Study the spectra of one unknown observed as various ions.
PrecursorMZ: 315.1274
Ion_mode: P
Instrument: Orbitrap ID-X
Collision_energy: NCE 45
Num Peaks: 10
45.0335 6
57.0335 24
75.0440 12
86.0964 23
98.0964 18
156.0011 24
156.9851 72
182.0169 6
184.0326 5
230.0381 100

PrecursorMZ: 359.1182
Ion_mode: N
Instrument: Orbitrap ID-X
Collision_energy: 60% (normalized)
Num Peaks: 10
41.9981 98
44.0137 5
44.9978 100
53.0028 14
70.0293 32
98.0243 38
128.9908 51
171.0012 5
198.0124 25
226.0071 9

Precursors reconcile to 314.1201 from 315.1274 as [M+H]+, 314.1200 from 359.1182 as [M+HCOO]-.
Q: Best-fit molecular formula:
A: C15H20ClFN2O2
Q: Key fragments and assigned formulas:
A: from the [M+H]+ precursor, 230.0381 C10H10ClFNO2+; 156.9851 C7H3ClFO+; 156.0011 C7H4ClFN+; 86.0964 C5H12N+; 57.0335 C3H5O+
Q: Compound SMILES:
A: O=C(NC(CO)CN1CCCCC1)c1cc(F)cc(Cl)c1
